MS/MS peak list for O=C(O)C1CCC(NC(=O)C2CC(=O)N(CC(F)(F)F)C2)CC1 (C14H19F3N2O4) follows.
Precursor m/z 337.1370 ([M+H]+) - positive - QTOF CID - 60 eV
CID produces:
>30%:
126.0921 [C7H12NO+]
5-30%:
146.0421	138.0535 [C5H7F3N+]	112.0378 [C3H5F3N+]	110.0222 [C3H3F3N+]	108.0818	92.0319 [C3H4F2N+]	83.0868 [C6H11+]	81.0711 [C6H9+]	79.0556
<5%:
166.0475 [C6H7F3NO+]	83.0121 [C4H3O2+]
Collision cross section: 168.7
